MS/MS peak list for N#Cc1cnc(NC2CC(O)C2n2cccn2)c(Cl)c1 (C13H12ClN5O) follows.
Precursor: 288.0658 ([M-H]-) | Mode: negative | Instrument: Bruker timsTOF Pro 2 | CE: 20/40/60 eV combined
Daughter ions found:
s (above 30% of base peak): 152.002 116.025 | m (5-30%): 178.018 270.055 288.065 151.006 162.994 89.014 142.041 | w (below 5%): 136.991 244.040 234.079
Collision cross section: 173.4
